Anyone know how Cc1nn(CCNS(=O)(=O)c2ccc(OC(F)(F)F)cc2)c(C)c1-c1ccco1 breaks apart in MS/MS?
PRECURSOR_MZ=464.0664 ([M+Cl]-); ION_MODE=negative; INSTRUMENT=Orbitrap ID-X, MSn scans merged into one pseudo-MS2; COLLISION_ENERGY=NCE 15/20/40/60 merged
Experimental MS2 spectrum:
High (over 30%): 161.0717
Mid (5 to 30%): 117.0459 / 131.0615 / 133.0770 / 146.0485 / 159.0563 / 428.0895
Low (up to 5%): 143.0615 / 239.9946
